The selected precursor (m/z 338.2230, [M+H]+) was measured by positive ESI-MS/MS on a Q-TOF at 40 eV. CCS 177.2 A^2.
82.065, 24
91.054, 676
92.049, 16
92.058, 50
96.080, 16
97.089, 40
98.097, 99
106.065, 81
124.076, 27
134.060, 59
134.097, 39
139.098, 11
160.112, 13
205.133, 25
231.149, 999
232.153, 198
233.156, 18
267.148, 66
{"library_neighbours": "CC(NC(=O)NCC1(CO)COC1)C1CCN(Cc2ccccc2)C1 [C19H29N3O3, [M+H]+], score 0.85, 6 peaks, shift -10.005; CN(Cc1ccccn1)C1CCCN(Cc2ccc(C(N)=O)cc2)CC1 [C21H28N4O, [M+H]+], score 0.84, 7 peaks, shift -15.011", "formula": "C21H27N3O", "fragments": "231.149 C14H19N2O+; 98.097 C6H12N+; 91.054 C7H7+", "rdbe": "10", "smiles": "CC1(C)CN(C(=O)CCc2cccnc2)CCN1Cc1ccccc1"}
